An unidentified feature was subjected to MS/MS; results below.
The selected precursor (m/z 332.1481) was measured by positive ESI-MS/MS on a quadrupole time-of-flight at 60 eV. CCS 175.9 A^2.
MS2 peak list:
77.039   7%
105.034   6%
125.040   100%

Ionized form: [M+H]+. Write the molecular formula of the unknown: C16H20F3NO3. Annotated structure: Fc1cc(CN2CCOC3(CCOCC3)C2)ccc1OC(F)F.
